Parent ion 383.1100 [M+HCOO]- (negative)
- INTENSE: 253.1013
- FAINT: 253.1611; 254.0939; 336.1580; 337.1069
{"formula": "C16H22N2O2S2", "precursor_ion": "C17H23N2O4S2-", "smiles": "O=C(NCC1CCCS1)C1CCCCN1C(=O)c1cccs1", "name": "N-[(thiolan-2-yl)methyl]-1-(thiophene-2-carbonyl)piperidine-2-carboxamide", "instrument": "Bruker timsTOF Pro 2", "collision_energy": "20 eV", "ccs": "188.7"}
